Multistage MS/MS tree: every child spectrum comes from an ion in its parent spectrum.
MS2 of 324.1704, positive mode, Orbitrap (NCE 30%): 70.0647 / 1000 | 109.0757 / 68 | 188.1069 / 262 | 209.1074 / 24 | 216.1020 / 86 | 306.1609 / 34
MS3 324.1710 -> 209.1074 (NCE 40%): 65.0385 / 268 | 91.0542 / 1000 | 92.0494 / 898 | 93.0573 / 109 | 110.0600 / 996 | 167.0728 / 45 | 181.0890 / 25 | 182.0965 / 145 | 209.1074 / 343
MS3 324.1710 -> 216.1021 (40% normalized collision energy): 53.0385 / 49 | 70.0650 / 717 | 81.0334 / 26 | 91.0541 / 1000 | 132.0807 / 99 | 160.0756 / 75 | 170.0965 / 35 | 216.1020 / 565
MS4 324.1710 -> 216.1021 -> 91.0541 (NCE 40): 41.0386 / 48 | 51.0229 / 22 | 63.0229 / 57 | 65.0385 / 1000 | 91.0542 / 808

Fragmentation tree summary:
C19H22N3O2+ -(C6H8N2)-> C13H14NO2+ -(C6H7NO2)-> C7H7+
1. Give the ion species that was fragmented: [M+H]+
2. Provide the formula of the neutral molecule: C19H21N3O2
3. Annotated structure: Cc1cccc(NC(=O)C2CCCN2C(=O)Cc2ccccc2)n1
